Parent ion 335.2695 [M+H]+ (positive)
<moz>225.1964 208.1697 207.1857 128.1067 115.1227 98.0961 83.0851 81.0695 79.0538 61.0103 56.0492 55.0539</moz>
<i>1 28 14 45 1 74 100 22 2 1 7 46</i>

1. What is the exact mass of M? 334.2620
2. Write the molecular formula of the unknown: C20H34N2O2
3. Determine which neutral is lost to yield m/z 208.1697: C7H13NO
4. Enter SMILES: O=C(NC1CCCCC1NC(=O)C1CCCCC1)C1CCCCC1
5. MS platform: Orbitrap ID-X
6. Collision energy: NCE 60%
